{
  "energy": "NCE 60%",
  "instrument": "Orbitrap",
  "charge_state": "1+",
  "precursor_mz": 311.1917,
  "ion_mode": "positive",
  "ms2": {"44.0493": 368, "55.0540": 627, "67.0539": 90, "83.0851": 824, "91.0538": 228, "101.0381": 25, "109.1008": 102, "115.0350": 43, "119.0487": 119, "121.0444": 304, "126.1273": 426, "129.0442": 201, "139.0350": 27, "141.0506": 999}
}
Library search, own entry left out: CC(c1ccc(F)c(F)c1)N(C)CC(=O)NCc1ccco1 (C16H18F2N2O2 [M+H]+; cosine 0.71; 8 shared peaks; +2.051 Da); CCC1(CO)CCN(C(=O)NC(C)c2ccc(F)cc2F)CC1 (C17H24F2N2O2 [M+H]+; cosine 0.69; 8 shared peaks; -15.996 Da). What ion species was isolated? [M+H]+. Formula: C17H24F2N2O. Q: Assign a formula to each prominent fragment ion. 141.0506 C8H7F2+, 126.1273 C8H16N+, 121.0444 C8H6F+, 109.1008 C8H13+, 91.0538 C7H7+, 83.0851 C6H11+, 55.0540 C4H7+, 44.0493 C2H6N+. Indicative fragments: 91.0538 = benzyl/tropylium. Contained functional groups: amide, primary amine, benzene ring, aryl fluoride. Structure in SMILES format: C1CCCCC1CC(N)C(=O)NC(C)c1ccc(F)c(F)c1.
